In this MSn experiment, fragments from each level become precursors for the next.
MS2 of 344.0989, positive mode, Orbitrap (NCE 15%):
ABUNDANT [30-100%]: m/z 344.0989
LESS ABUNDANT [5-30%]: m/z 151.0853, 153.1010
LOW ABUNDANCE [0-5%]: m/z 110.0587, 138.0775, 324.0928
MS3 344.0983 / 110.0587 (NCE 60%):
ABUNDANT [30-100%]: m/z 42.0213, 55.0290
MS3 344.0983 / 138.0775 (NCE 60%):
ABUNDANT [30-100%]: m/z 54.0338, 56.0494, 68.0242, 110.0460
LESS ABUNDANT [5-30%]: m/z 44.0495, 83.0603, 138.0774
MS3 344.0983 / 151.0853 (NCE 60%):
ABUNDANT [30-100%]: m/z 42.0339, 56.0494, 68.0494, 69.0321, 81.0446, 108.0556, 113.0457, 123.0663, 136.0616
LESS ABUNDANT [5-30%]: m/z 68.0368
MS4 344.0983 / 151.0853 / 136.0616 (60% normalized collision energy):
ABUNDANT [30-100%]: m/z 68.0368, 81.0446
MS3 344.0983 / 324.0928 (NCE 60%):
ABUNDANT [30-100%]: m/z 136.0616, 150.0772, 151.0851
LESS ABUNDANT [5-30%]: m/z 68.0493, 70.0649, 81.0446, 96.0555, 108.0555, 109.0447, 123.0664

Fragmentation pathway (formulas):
C13H16F2N5O2S+, minus C9H10F2NO2S gives C4H6N4+
C13H16F2N5O2S+, minus C8H8F2O2S gives C5H8N5+
C13H16F2N5O2S+, minus C7H7F2O2S gives C6H9N5+, minus CH3 gives C5H6N5+
C13H16F2N5O2S+, minus FH gives C13H15FN5O2S+
How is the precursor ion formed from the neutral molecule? [M+H]+
Elemental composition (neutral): C13H15F2N5O2S
Structure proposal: O=S(=O)(c1cccc(C(F)F)c1)N1CCN(c2ncn[nH]2)CC1
